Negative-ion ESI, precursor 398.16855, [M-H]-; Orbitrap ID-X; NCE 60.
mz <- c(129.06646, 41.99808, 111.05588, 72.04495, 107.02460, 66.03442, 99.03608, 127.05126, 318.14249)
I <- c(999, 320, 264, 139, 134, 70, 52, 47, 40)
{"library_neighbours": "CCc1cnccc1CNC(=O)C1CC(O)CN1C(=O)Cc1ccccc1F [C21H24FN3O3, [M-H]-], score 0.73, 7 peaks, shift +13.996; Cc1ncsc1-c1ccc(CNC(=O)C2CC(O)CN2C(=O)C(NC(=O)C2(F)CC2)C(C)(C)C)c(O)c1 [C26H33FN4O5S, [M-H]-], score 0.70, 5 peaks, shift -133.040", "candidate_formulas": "C19H27ClF5N (+1.5 ppm), C19H24F3N3O3 (-2.9 ppm), C15H29NO11 (+4.4 ppm), C21H28ClF2NO2 (-4.6 ppm); 48 CHNOPSFCl formulas within 5 ppm", "formula": "C19H24F3N3O3", "fragments": "129.06646 C5H9N2O2-; 111.05588 C5H7N2O-; 41.99808 CNO-", "smiles": "C(=O)(NC1CN(CC(F)(F)F)CC1c1ccccc1)C1CC(O)CN1C(C)=O"}
